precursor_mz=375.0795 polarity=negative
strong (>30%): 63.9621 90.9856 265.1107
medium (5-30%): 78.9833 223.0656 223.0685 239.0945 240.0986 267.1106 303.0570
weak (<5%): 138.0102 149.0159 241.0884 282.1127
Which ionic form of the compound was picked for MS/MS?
[M+HCOO]-
Exact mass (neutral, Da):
330.0805
Which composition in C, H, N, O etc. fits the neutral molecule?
C14H19ClN2O3S
functional_groups:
amide, sulfone, tertiary amine, benzene ring, aryl chloride
SMILES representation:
O=C(CN1CCCS(=O)(=O)CC1)NCc1ccc(Cl)cc1
Which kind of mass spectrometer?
Bruker timsTOF Pro 2
Collision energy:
40 eV
Collision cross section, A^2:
182.4
